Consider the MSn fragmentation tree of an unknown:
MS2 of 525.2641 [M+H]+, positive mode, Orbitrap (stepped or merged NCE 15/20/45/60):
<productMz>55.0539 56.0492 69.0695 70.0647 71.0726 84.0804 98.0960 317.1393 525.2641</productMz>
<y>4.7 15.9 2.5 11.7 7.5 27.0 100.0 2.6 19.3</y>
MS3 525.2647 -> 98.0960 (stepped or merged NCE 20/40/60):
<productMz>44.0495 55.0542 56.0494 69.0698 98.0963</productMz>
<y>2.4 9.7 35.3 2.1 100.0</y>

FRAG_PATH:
C27H37N6O3S+ -(C21H25N5O3S)-> C6H12N+
MolecularFormula: C27H36N6O3S. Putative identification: Fedratinib. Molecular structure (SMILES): Cc1cnc(Nc2ccc(OCCN3CCCC3)cc2)nc1Nc1cccc(S(=O)(=O)NC(C)(C)C)c1.
